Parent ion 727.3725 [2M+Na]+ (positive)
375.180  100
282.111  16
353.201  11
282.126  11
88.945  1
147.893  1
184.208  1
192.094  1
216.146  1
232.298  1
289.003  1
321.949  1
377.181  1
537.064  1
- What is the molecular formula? C20H24N4O2
- Calc. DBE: 11
- What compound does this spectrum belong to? N-{5-[(cyclopropylmethyl)carbamoyl]-2-methylphenyl}-4H,5H,6H,7H-pyrazolo[1,5-a]pyridine-3-carboxamide
- Report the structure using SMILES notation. Cc1ccc(C(=O)NCC2CC2)cc1NC(=O)c1cnn2c1CCCC2
- Instrument: Bruker timsTOF Pro 2
- Collision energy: 60 eV
- Collision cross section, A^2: 273.5
